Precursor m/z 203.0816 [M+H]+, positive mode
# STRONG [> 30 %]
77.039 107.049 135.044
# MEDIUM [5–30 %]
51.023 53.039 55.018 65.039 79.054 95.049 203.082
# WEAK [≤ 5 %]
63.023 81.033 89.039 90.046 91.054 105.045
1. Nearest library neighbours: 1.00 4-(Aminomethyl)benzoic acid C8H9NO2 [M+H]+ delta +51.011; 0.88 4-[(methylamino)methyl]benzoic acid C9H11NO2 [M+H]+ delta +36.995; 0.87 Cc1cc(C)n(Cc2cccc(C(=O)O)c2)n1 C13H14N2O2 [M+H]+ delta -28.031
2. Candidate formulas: C11H10N2O2 (+0.5 ppm), C8H14ClF3 (+3.5 ppm), C6H13F3N2S (-4.1 ppm), C6H11ClN6 (+4.7 ppm)
3. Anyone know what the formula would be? C11H10N2O2
4. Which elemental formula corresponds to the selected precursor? C11H11N2O2+
5. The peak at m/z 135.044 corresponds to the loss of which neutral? C3H4N2
6. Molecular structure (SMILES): O=C(O)c1ccc(Cn2ccnc2)cc1
7. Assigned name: 4-(1H-imidazol-1-ylmethyl)benzoic acid
8. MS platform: Orbitrap ID-X, MSn scans merged into one pseudo-MS2
9. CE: merged NCE 20/30/40/60
